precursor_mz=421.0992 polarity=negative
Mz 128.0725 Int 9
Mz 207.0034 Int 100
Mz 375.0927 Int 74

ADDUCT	[M+HCOO]-
FORMULA	C19H21ClN2O2S
PRECURSOR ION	C20H22ClN2O4S-
FRAGMENTS	375.0927 C19H20ClN2O2S-, 207.0034 C11H8ClS-
NEUTRAL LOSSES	CH2O2 (formic acid from the adduct) to 375.0927
SMILES	CNC(=O)C1CCCN(C(=O)c2cc(C)c(-c3cccc(Cl)c3)s2)C1
INSTRUMENT	Bruker timsTOF Pro 2
COLLISION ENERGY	20/40/60 eV combined
CCS	203.5
